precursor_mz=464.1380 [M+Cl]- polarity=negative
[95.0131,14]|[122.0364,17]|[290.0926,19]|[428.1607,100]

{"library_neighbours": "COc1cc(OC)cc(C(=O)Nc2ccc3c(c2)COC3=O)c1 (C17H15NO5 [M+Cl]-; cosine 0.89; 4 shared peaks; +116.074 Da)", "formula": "C25H23N3O4", "fragments": "428.1607 C25H22N3O4-, 290.0926 C17H12N3O2-", "groups": "amide; methoxy; benzene ring; pyrimidine", "smiles": "COc1cc(OC)cc(C(=O)Nc2ccc(-n3c(C)nc4ccccc4c3=O)cc2C)c1", "instrument": "Orbitrap ID-X", "collision_energy": "NCE 15/20/60 merged"}
